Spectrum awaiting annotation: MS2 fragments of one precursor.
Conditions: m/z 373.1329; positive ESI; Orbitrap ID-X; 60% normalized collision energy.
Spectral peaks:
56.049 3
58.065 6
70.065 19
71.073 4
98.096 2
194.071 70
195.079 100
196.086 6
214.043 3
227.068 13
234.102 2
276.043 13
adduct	[M+H]+
neutral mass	372.1256
precursor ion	C18H21N4O3S+
fragments	194.071 C12H8N3+; 70.065 C4H8N+; 58.065 C3H8N+
formula	C18H20N4O3S
rdbe	11
groups	sulfonamide, benzene ring, morpholine, imidazole, pyrimidine
smiles	c1(-c2cn3cccnc3n2)cccc(S(=O)(=O)N2CC(C)OC(C)C2)c1
